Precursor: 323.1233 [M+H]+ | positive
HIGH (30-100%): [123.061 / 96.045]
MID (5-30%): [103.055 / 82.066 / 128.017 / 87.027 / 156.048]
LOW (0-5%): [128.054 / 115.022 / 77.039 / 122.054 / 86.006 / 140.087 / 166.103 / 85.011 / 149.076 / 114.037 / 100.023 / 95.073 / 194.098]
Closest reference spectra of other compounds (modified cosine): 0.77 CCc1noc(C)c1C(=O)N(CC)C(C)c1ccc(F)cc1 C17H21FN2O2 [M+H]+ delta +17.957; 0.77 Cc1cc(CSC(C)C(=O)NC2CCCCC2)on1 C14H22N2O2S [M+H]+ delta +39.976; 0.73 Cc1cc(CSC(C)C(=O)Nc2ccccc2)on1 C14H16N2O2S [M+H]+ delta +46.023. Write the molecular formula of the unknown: C16H19FN2O2S. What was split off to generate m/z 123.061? C8H12N2O2S. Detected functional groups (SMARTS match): amide; thioether; benzene ring; aryl fluoride. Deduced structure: Fc1ccc(CCNC(=O)C(C)SCc2cc(C)no2)cc1. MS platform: Bruker timsTOF Pro 2. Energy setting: 40 eV. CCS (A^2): 170.3.
